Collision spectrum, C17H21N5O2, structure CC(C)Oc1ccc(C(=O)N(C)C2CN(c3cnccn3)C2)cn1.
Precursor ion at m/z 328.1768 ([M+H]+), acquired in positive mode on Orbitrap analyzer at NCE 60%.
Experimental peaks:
(134.0709, 100%) <C7H8N3+> / (122.0233, 33%) <C6H4NO2+> / (107.0600, 25%) <C6H7N2+> / (135.0550, 12%) <C7H7N2O+> / (108.0553, 7%) <C5H6N3+> / (70.0648, 5%) <C4H8N+> / (80.0491, 4%) <C5H6N+> / (133.0632, 4%) <C7H7N3+> / (97.0393, 4%) / (81.0444, 3%) <C4H5N2+> / (153.0656, 3%) <C7H9N2O2+> / (165.1134, 2%) <C8H13N4+>
